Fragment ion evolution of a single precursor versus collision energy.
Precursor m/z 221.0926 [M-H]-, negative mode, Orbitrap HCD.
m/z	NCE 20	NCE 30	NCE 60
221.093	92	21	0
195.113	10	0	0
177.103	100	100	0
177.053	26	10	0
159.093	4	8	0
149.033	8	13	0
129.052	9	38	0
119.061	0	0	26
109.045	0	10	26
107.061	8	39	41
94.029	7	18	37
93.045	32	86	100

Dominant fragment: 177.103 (C10H13N2O-) at low energy, 93.045 (C5H5N2-) at high energy.
Fragments: 177.103 C10H13N2O-; 119.061 C7H7N2-; 107.061 C6H7N2-; 94.029 C5H4NO-; 93.045 C5H5N2-
Formula: C11H14N2O3
Smiles: O=C(O)c1ccnc(N2CCCC2CO)c1
